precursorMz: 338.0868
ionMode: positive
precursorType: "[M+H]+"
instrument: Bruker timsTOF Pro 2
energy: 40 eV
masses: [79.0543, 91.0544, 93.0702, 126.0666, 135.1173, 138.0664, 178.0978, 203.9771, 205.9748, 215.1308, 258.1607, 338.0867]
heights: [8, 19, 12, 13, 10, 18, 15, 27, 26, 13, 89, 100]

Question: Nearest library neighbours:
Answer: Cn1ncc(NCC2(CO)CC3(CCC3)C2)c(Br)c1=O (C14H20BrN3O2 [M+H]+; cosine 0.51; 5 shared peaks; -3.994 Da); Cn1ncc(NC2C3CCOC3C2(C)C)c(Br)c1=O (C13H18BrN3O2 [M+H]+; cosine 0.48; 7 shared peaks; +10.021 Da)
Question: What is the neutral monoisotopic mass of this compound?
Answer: 337.0790
Question: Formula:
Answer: C15H20BrN3O
Question: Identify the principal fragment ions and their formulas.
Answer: 258.1607 C15H20N3O+; 203.9771 C5H7BrN3O+; 138.0664 C6H8N3O+; 135.1173 C10H15+; 93.0702 C7H9+
Question: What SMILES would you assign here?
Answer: Cn1ncc(N2CC3CC4CC(C3)CC2C4)c(Br)c1=O
